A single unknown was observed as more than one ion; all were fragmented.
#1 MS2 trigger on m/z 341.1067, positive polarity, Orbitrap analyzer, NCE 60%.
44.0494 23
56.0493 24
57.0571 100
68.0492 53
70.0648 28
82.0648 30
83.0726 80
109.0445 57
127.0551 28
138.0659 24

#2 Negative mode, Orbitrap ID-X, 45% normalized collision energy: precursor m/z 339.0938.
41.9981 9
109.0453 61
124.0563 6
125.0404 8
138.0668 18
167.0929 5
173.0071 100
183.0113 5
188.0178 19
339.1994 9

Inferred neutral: 340.0994 from 341.1067 as [M+H]+; 340.1011 from 339.0938 as [M-H]-
FORMULA: C14H17FN4O3S
FRAGMENTS: from the [M-H]- precursor, 167.0929 C7H11N4O-, 138.0668 C6H8N3O-, 109.0453 C7H6F-, 41.9981 CNO-
SMILES: Cc1cc(F)cc(S(=O)(=O)N2CCCC(c3n[nH]c(=O)[nH]3)C2)c1
